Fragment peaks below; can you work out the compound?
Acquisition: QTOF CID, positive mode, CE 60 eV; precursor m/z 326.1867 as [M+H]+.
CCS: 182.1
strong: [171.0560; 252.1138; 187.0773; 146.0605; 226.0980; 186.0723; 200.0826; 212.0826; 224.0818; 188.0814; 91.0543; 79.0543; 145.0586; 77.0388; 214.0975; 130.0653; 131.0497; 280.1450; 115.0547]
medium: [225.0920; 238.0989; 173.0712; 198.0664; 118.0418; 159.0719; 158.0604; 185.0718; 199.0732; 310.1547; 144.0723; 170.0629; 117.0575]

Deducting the [M+H]+ adduct from the precursor gives 326.1867 - 1.0073 = 325.1794 Da.
Mass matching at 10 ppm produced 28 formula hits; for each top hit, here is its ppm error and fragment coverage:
C10H25FN7O2P +0.9 ppm, 80%
C19H23N3O2 +1.2 ppm, 88%
C14H24ClN7 +3.9 ppm, 76%
C17H28NO3P -3.9 ppm, 76%
C19H23N3O2 accounts for the largest share of fragment intensity and is selected (+1.2 ppm, RDBE 10).
So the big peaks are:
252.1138 C15H14N3O+, loss of C4H10O
226.0980 C13H12N3O+, loss of C6H12O
224.0818 C13H10N3O+, loss of C6H14O
212.0826 C12H10N3O+, loss of C7H14O
200.0826 C11H10N3O+, loss of C8H14O
188.0814 C10H10N3O+, loss of C9H14O
171.0560 C10H7N2O+, loss of C9H17NO
91.0543 C7H7+, loss of C12H17N3O2
79.0543 C6H7+, loss of C13H17N3O2
Annotation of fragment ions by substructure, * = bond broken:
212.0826 *CN(*)c1ccc(-c2ccccc2OC)nn1
200.0826 *N(*)c1ccc(-c2ccccc2OC)nn1
171.0560 *Oc1ccccc1-c1ccc(*)nn1
79.0543 *c1ccccc1*
Result: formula C19H23N3O2, SMILES C(O)C1CC2CCC1N(c1ccc(-c3ccccc3OC)nn1)C2
